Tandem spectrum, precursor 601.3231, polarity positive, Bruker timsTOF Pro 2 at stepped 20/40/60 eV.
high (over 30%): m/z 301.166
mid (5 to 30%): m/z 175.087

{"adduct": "[2M+H]+", "formula": "C16H20N4O2", "smiles": "CC(C)(C)c1nc(CNc2ccc3c(c2)CCNC3=O)no1"}
